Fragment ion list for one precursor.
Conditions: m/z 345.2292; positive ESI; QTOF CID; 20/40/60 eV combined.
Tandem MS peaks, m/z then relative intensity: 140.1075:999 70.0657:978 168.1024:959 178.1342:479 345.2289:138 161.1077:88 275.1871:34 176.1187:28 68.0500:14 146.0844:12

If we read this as [M+H]+, the neutral should be 345.2292 - 1.0073 = 344.2219 Da.
Accurate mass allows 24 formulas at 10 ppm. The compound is C19H28N4O2 (+2.0 ppm, 8 rings plus double bonds).
Identify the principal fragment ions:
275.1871 C15H23N4O+, loss of C4H6O
178.1342 C10H16N3+, loss of C9H13NO2
168.1024 C9H14NO2+, loss of C10H15N3
161.1077 C10H13N2+, loss of C9H16N2O2
140.1075 C8H14NO+, loss of C11H15N3O
70.0657 C4H8N+, loss of C15H21N3O2; pyrrolinium (proline/pyrrolidine immonium)
Cleavage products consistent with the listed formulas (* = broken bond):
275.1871 *N1CCCC1C(=O)N1CCC(c2nccc(C)n2)CC1
178.1342 *N1CCC(c2nccc(C)n2)CC1
168.1024 *C(=O)C1CCCN1C(=O)CCC
161.1077 *CCC(CC*)c1nccc(C)n1
So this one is 1-{2-[4-(4-methylpyrimidin-2-yl)piperidine-1-carbonyl]pyrrolidin-1-yl}butan-1-one, C19H28N4O2, with SMILES CCCC(=O)N1CCCC1C(=O)N1CCC(c2nccc(C)n2)CC1.
